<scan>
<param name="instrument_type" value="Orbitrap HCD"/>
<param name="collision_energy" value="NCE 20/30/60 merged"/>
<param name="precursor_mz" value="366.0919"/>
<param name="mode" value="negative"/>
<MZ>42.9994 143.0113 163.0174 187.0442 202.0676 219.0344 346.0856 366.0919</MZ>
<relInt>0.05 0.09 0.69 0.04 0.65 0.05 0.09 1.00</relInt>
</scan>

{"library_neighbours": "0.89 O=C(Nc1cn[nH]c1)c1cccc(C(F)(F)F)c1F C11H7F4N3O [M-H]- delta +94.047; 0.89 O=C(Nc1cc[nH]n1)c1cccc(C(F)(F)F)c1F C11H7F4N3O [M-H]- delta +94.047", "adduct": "[M-H]-", "formula": "C17H14BF4NO3", "fragments": "346.0856 C17H12BF3NO3-; 143.0113 C7H2F3-; 42.9994 BO2-", "neutral_losses": "FH (hydrogen fluoride) to 346.0856", "rdbe": "10", "smiles": "CC1(C)OB(O)c2cc(NC(=O)c3ccc(F)cc3C(F)(F)F)ccc21", "name": "Acoziborole"}
